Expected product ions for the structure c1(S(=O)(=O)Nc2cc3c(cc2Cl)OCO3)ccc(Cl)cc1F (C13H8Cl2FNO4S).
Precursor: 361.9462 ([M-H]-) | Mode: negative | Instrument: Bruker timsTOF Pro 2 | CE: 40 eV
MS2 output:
big peaks: 192.9537, 128.9916
mid-size peaks: 333.9517, 313.9453, 249.9820, 214.0059, 186.0118, 170.0024, 142.0068, 140.9985, 123.9960, 108.9856
small peaks: 269.9855, 234.0123, 233.0047, 105.0220
